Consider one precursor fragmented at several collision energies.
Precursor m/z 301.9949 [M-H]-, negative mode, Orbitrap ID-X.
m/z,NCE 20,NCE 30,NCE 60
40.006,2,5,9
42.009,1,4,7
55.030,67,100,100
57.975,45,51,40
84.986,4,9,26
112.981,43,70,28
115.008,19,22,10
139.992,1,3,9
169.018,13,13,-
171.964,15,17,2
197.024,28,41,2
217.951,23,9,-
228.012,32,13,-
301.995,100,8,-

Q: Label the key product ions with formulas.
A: 228.012 C5H6N7S2-, 217.951 C5H4N3OS3-, 171.964 C4H2N3OS2-, 115.008 C2H3N4S-, 112.981 C3HN2OS-, 84.986 C2HN2S-, 57.975 CNS-
Q: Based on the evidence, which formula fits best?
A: C7H9N7OS3
Q: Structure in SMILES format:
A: CSc1nnc(NC(=O)CSc2nnnn2C)s1
Q: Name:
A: N-[5-(methylsulfanyl)-1,3,4-thiadiazol-2-yl]-2-[(1-methyl-1H-tetrazol-5-yl)sulfanyl]acetamide
